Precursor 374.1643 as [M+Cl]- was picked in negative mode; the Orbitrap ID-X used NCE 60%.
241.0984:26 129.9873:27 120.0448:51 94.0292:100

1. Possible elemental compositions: C20H25N3O2 (+0.7 ppm), C15H25F4N3O (+4.5 ppm), C19H30ClNO2 (-4.7 ppm); 15 CHNOPSFCl formulas within 5 ppm
2. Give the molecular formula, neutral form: C20H25N3O2
3. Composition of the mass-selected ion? C20H25ClN3O2-
4. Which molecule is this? N-(4-ETHYLPHENYL)-6-OXO-1-[2-(PYRROLIDIN-1-YL)ETHYL]-1,6-DIHYDROPYRIDINE-3-CARBOXAMIDE
5. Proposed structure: CCc1ccc(NC(=O)c2ccc(=O)n(CCN3CCCC3)c2)cc1
